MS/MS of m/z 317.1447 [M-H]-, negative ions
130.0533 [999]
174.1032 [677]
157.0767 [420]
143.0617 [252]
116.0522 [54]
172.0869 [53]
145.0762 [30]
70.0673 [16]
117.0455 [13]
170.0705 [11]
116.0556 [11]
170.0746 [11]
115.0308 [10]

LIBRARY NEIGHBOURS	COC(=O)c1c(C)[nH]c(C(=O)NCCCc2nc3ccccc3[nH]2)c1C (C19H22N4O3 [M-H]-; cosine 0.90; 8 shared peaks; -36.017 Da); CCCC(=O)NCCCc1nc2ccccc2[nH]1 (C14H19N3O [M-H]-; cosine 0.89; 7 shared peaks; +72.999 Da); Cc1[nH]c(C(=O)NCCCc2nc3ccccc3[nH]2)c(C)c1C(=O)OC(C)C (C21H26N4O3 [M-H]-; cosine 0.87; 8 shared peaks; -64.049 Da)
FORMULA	C16H22N4OS
PRECURSOR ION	C16H21N4OS-
SMILES	O=C(NCCCc1nc2ccccc2[nH]1)N1CCCSCC1
NAME	N-[3-(1H-1,3-benzodiazol-2-yl)propyl]-1,4-thiazepane-4-carboxamide
INSTRUMENT	Bruker timsTOF Pro 2
COLLISION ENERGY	60 eV
CCS	174.2
